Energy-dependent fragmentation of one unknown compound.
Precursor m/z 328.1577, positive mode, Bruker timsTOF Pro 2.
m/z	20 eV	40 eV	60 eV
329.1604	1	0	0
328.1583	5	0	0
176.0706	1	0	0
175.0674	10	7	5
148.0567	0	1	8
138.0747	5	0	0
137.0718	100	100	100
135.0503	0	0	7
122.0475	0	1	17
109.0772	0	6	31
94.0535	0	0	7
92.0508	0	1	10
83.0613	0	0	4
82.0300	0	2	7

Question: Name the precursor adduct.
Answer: [M+H]+
Question: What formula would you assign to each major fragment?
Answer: 175.0674 C10H8FN2+, 137.0718 C7H9N2O+
Question: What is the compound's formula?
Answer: C17H18FN5O
Question: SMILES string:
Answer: CCc1nn(C)cc1C(=O)NCc1ccn(-c2ccc(F)cc2)n1
